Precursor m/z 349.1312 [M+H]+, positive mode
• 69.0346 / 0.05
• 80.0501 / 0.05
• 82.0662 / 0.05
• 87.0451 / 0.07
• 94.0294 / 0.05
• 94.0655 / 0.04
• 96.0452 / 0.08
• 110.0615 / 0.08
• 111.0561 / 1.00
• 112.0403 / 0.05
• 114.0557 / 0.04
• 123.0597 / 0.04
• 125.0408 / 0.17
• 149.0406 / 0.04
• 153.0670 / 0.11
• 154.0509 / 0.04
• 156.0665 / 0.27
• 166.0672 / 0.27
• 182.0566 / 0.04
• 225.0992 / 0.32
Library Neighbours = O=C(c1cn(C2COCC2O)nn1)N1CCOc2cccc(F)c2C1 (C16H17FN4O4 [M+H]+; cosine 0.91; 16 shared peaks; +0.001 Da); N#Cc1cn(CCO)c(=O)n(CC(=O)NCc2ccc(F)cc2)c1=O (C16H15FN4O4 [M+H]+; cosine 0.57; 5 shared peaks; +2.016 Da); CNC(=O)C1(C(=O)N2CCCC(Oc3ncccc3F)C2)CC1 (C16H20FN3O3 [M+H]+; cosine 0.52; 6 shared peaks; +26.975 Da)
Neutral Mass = 348.1234
Formula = C16H17FN4O4
Groups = amide, alcohol, benzene ring, aryl fluoride
Smiles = O=C(c1cn(C2COCC2O)nn1)N1CCOc2c(F)cccc2C1
Name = (3S,4R)-4-[4-(9-fluoro-2,3,4,5-tetrahydro-1,4-benzoxazepine-4-carbonyl)-1H-1,2,3-triazol-1-yl]oxolan-3-ol
Instrument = Bruker timsTOF Pro 2
Collision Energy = 40 eV
Ccs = 176.8
